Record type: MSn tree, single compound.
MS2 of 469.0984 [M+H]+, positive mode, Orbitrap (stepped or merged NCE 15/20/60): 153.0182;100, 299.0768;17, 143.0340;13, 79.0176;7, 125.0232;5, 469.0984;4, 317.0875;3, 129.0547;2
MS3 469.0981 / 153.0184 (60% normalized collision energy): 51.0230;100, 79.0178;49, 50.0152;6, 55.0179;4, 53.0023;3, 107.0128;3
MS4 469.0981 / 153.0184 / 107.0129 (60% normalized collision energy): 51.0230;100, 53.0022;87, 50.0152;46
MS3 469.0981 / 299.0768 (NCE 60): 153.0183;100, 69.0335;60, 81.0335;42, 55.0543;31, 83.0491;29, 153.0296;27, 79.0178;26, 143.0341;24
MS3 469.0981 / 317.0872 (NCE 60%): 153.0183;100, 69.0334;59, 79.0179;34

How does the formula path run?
C20H21O13+, minus C13H16O9 gives C7H5O4+, minus CH2O2 gives C6H3O2+
C20H21O13+, minus C7H6O5 gives C13H15O8+
C20H21O13+, minus C7H4O4 gives C13H17O9+
{"formula": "C20H20O13", "name": "Ginnalin a", "smiles": "C(OC(=O)c1cc(O)c(O)c(O)c1)C1OCC(OC(=O)c2cc(O)c(O)c(O)c2)C(O)C1O"}
